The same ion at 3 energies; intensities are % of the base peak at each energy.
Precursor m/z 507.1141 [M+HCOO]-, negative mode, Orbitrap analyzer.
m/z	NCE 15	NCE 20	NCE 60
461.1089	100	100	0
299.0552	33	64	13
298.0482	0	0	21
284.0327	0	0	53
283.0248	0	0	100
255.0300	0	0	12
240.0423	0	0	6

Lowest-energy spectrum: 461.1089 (C22H21O11-) on top. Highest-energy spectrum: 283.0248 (C15H7O6-) on top.
{"formula": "C22H22O11", "class": "Phenylpropanoids and polyketides > Isoflavonoids", "np_class": "Shikimates and Phenylpropanoids > Isoflavonoids", "name": "Tectoridin", "smiles": "COc1c(OC2OC(CO)C(O)C(O)C2O)cc2occ(-c3ccc(O)cc3)c(=O)c2c1O", "reported_from": "Iris domestica, Iris tectorum, Pueraria montana and 9 more"}
